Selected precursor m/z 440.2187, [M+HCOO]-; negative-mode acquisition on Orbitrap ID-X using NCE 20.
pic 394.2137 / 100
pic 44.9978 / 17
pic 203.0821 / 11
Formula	C23H29N3O3
Fragments	394.2137 C23H28N3O3-, 203.0821 C11H11N2O2-
Neutral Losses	CH2O2 (formic acid from the adduct) to 394.2137
Smiles	CC(NC(=O)C(c1ccccc1)N1CCC(O)CC1)C(=O)NCc1ccccc1
